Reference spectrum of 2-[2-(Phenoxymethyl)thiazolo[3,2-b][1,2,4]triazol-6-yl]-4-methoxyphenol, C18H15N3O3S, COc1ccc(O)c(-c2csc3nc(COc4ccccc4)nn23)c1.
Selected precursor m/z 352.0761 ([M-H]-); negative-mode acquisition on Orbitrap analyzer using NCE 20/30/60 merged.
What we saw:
352.0738 = 34
337.0508 = 8
259.0404 = 9
93.0338 = 100
57.9751 = 22
